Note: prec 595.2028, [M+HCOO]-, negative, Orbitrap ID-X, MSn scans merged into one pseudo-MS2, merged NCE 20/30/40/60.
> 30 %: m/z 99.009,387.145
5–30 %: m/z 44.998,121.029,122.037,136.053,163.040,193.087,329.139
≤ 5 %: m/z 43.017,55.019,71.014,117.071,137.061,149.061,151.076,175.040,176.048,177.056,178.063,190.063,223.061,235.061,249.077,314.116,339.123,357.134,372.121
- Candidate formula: C27H34O12
- Contained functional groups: lactone; alcohol; methoxy; glycoside; benzene ring
- Translate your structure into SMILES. COc1ccc(CC2COC(=O)C2(O)Cc2ccc(OC3OC(CO)C(O)C(O)C3O)c(OC)c2)cc1OC
- Which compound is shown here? Tracheloside
- Where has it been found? Trachelospermum asiaticum, Carthamus tinctorius and others
